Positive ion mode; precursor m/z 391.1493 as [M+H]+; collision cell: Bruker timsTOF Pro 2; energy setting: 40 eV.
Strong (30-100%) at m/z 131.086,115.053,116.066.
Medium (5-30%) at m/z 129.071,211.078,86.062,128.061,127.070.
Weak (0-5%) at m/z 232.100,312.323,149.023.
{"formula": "C20H23FN2O3S", "groups": "aniline nitrogen; sulfonamide; benzene ring; morpholine; aryl fluoride", "smiles": "O=S(=O)(c1cc(NCc2ccccc2C2CC2)ccc1F)N1CCOCC1", "name": "N-[(2-cyclopropylphenyl)methyl]-4-fluoro-3-(morpholine-4-sulfonyl)aniline"}
